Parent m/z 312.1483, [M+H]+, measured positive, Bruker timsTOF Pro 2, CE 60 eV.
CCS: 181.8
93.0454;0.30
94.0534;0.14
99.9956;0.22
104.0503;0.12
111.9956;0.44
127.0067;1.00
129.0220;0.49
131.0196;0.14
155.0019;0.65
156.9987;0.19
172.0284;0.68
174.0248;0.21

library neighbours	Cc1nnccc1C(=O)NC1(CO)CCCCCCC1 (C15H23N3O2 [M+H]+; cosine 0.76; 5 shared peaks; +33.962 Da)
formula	C15H22ClN3O2
smiles	CCC(CO)Nc1ncc(C(=O)NC2CCCC2)cc1Cl
